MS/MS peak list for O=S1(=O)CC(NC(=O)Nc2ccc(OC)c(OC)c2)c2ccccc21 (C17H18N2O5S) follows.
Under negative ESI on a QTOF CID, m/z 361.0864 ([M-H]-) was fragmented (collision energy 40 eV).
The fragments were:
144.046[100]
137.048[77]
122.025[72]
118.067[31]
182.028[26]
77.040[13]
63.964[3]
CCS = 178.3
